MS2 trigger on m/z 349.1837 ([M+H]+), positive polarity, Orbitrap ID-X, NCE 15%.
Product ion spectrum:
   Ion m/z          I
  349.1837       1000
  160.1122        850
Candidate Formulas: C10H24ClF3N8 (-0.1 ppm), C18H22F2N4O (+0.7 ppm), C12H24N6O6 (+2.0 ppm), C16H27F2N2O2P (-4.0 ppm), C14H29N4O2PS (+4.4 ppm); 21 CHNOPSFCl formulas within 5 ppm
Formula: C18H22F2N4O
Smiles: CN(C(=O)c1ccnn1CC(F)F)C1CCCN(c2ccccc2)C1
Name: 1-(2,2-difluoroethyl)-N-methyl-N-(1-phenylpiperidin-3-yl)-1H-pyrazole-5-carboxamide
